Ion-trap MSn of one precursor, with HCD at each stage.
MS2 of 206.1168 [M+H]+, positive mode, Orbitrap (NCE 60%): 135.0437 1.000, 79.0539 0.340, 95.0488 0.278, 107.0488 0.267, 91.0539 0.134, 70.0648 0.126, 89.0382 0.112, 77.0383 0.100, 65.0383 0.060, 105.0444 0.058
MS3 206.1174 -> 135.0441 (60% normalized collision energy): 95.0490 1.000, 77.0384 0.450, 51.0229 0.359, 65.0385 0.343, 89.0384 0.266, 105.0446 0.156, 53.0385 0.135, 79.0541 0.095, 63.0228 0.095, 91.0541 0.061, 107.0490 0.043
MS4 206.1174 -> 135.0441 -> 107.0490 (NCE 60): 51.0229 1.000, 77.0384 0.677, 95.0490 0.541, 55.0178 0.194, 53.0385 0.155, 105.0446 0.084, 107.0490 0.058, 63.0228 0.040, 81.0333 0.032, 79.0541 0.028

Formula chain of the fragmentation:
C12H16NO2+ -(C4H9N)-> C8H7O2+ -(CO)-> C7H7O+
Predicted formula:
C12H15NO2
Give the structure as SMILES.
O=C(O)c1cccc(CN2CCCC2)c1
Identify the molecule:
3-(pyrrolidin-1-ylmethyl)benzoic acid
